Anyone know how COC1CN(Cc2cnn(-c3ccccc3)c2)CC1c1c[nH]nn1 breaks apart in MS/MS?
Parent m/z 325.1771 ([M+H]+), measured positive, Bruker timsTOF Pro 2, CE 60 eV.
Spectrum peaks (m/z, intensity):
strong (>30%): 157.0768 [C10H9N2+] 130.0659 128.0504 [C9H6N+] 117.0579 104.0501 103.0549 77.0388 [C6H5+]
medium (5-30%): 156.0688 [C10H8N2+] 155.0609 [C10H7N2+] 142.0534 [C9H6N2+] 140.0507 [C10H6N+] 118.0530
Ion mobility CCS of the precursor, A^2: 182.6
